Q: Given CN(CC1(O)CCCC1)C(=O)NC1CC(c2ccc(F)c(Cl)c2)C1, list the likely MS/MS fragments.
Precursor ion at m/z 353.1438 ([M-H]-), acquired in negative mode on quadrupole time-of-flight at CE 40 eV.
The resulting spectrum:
MZ: 224.029 197.131 128.108 126.092 113.071 110.097 85.066 83.051 81.034
Abundance: 4 2 100 11 60 10 2 11 3
CCS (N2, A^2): 191.5
